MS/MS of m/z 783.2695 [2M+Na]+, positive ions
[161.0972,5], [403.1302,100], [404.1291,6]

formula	C18H24N2O5S
fragments	161.0972 C11H13O+
groups	carboxylic acid, amide, thioether, benzene ring
smiles	CCOc1ccc(CC(CNC(=O)C2CSCN2C(C)=O)C(=O)O)cc1
instrument	Bruker timsTOF Pro 2
collision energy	20 eV
ccs	273.3
